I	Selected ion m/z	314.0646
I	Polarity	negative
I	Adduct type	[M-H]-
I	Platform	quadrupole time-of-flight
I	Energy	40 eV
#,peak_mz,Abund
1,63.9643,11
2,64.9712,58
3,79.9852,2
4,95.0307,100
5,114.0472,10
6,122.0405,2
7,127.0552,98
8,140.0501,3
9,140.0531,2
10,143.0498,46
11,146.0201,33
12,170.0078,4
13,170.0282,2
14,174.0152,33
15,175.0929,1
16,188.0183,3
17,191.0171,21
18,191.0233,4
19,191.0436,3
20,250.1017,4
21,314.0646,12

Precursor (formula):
C17H13FNO2S-
m/z 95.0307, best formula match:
C6H4F-
Loss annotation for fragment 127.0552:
C7H6FNO2S
Neutral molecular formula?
C17H14FNO2S
Proposed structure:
O=S(=O)(NCc1ccc(F)cc1)c1ccc2ccccc2c1
